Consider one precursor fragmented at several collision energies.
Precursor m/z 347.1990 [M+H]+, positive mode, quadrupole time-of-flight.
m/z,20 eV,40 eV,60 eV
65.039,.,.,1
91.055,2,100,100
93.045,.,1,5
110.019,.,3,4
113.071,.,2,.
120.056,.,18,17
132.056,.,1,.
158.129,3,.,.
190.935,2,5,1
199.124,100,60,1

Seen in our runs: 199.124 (C13H15N2+) tops the low-energy scan, 91.055 (C7H7+) tops the high-energy scan.
Question: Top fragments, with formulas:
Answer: 199.124 C13H15N2+, 120.056 C6H6N3+, 91.055 C7H7+
Question: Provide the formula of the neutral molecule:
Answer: C20H22N6
Question: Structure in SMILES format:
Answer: Cc1nn(Cc2ccccc2)c(C)c1CNCc1nnc2ccccn12
